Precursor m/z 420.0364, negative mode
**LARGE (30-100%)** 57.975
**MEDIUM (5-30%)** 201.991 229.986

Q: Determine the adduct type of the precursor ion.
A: [M-H]-
Q: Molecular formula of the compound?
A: C22H15NO4S2
Q: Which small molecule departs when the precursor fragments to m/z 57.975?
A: C21H14O4S
Q: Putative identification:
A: Leukadherin-1
Q: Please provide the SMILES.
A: O=C(O)c1ccc(-c2ccc(C=C3SC(=S)N(Cc4ccccc4)C3=O)o2)cc1
Q: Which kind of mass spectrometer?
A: Orbitrap ID-X
Q: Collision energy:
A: NCE 60%
